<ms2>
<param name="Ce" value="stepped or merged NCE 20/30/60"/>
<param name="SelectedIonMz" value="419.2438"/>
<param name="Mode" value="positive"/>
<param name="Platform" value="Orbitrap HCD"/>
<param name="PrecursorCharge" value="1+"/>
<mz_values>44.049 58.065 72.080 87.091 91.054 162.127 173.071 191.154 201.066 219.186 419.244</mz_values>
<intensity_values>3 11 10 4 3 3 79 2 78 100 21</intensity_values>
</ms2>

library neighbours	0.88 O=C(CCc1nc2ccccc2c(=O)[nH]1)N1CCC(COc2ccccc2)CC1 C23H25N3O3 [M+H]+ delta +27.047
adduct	[M+H]+
formula	C25H30N4O2
diagnostic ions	91.054 = benzyl/tropylium
smiles	O=C(CCc1nc2ccccc2c(=O)[nH]1)N1CCCN(CCCc2ccccc2)CC1
